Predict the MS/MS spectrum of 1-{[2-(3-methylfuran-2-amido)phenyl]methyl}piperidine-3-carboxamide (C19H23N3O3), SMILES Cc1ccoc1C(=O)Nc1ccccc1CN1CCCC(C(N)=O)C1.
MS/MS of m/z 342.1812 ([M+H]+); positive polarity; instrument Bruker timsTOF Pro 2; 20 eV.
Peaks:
MAJOR	214.087 [C13H12NO2+] / 342.182 [C19H24N3O3+]
MODERATE	129.103 [C6H13N2O+] / 132.045 [C8H6NO+] / 186.092 [C12H12NO+]
